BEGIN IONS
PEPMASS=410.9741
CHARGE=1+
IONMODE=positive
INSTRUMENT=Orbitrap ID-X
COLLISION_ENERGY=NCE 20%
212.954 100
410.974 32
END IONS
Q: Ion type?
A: [M+H]+
Q: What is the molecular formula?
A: C16H12BrClN2O4
Q: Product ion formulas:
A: 212.954 C8H6BrO2+
Q: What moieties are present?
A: amide; methoxy; benzene ring; aryl chloride; aryl bromide
Q: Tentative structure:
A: COc1ccc(Br)cc1C(=O)NN=Cc1cc2c(cc1Cl)OCO2
